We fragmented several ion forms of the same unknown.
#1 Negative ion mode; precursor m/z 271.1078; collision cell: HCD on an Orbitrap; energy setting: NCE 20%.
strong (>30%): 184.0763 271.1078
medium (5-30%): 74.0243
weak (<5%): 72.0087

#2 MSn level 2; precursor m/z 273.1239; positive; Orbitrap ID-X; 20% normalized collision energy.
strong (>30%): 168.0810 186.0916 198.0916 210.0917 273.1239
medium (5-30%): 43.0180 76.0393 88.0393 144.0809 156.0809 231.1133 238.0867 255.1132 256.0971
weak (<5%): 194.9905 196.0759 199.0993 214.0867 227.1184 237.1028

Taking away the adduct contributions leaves 272.1151 from 271.1078 as [M-H]-; 272.1166 from 273.1239 as [M+H]+.
Which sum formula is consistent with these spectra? C15H16N2O3. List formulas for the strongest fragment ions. from the [M+H]+ precursor, 256.0971 C15H14NO3+; 210.0917 C14H12NO+; 198.0916 C13H12NO+; 186.0916 C12H12NO+; 168.0810 C12H10N+. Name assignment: L-ANAP. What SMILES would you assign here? CC(=O)c1ccc2cc(NCC(N)C(=O)O)ccc2c1.
